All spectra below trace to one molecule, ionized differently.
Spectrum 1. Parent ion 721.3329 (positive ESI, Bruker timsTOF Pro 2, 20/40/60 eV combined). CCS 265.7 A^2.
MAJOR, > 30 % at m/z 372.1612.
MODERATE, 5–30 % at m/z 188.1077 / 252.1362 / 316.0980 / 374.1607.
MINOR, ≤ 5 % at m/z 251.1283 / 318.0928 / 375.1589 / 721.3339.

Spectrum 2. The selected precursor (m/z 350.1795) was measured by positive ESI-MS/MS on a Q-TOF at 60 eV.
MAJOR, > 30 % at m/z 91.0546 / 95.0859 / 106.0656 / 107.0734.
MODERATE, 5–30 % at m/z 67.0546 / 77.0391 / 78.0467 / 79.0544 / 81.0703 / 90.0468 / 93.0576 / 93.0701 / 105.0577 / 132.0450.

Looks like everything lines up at 349.1718 from 721.3329 as [2M+Na]+, 349.1722 from 350.1795 as [M+H]+ neutral.
Formula: C19H27NO3S
Fragments: from the [M+H]+ precursor, 107.0734 C7H9N+, 106.0656 C7H8N+, 95.0859 C7H11+, 91.0546 C7H7+, 90.0468 C7H6+
Smiles: CC(C)(C)S(=O)(=O)Cc1cccc(NC(=O)CC2=CCCCC2)c1
